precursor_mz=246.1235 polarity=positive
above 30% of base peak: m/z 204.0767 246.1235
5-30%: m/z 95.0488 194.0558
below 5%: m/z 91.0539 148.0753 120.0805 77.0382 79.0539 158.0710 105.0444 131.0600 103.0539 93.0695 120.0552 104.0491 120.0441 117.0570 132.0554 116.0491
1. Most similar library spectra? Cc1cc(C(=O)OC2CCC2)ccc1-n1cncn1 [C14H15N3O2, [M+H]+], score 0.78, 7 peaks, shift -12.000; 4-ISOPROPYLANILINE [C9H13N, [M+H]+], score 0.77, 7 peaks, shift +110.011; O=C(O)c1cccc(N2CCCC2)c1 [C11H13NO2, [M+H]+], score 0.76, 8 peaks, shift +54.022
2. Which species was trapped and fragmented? [M+H]+
3. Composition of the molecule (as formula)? C13H15N3O2
4. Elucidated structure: n1cc2c(C(=O)O)cc(C3CC3)nc2n1C(C)C
5. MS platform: Orbitrap ID-X
6. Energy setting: stepped or merged NCE 20/30/60
